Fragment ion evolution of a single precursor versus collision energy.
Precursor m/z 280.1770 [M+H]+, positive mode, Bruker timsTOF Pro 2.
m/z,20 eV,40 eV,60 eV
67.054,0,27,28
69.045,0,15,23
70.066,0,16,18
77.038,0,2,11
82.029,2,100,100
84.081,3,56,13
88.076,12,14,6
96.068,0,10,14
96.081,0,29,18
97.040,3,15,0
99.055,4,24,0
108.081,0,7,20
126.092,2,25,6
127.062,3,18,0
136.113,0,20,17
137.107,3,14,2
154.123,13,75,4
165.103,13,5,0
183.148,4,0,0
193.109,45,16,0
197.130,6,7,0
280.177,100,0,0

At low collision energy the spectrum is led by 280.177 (C13H22N5O2+); at high energy, 82.029 (C4H4NO+) takes over.
FRAGMENTS	193.109 C9H13N4O+; 165.103 C9H13N2O+; 154.123 C9H16NO+; 137.107 C8H13N2+; 136.113 C9H14N+; 127.062 C4H7N4O+; 126.092 C7H12NO+; 108.081 C7H10N+
FORMULA	C13H21N5O2
NAME	N-[(1R,2S)-2-(3-hydroxypyrrolidin-1-yl)cyclopentyl]-1-methyl-1H-1,2,3-triazole-5-carboxamide
SMILES	Cn1nncc1C(=O)NC1CCCC1N1CCC(O)C1
